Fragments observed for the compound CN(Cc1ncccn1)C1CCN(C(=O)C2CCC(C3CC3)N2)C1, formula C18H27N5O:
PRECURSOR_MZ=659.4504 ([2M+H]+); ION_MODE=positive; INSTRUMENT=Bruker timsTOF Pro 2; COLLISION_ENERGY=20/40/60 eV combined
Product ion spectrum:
# m/z, intensità, assegnazione
110.097, 38, C7H12N+
189.140, 7, C12H17N2+
193.147, 23, 
330.230, 100, C18H28N5O+
Ion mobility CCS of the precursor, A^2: 271.1
